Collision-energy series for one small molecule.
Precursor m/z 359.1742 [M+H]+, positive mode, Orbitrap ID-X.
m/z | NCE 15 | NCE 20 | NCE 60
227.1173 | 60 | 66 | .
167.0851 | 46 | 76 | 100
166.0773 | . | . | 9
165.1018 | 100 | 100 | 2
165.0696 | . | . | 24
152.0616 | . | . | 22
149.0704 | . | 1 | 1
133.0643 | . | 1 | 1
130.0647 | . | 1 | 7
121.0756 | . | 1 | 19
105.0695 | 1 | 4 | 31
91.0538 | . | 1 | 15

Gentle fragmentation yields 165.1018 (C9H13N2O+) as the main ion, while stronger fragmentation makes 167.0851 (C13H11+) the main ion.
- Formula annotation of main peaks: 227.1173 C14H15N2O+, 167.0851 C13H11+, 165.1018 C9H13N2O+, 165.0696 C13H9+, 121.0756 C7H9N2+, 105.0695 C8H9+, 91.0538 C7H7+
- Anyone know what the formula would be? C23H22N2O2
- Ontology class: Benzene and substituted derivatives / Diphenylmethanes
- Name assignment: N'-(2,2-diphenylacetyl)-3-phenylpropanehydrazide
- Structural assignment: O=C(CCc1ccccc1)NNC(=O)C(c1ccccc1)c1ccccc1
